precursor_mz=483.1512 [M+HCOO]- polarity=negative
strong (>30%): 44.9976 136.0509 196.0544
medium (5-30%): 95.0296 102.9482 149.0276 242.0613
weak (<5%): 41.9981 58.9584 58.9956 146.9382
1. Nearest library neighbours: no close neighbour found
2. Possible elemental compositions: C23H23FN4O2S (+1.0 ppm), C17H30F4O4S2 (+1.9 ppm), C21H30Cl2F2O3 (-2.3 ppm), C15H27N4O9P (+3.3 ppm); 125 CHNOPSFCl formulas within 5 ppm
3. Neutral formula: C23H23FN4O2S
4. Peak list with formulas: 196.0544 C8H10N3OS-; 136.0509 C6H6N3O-; 95.0296 C6H4F-
5. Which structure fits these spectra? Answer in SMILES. CC(NC(=O)c1ccc(Oc2nccnc2N2CCSCC2)cc1)c1ccc(F)cc1
6. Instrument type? Orbitrap ID-X
7. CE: NCE 60%
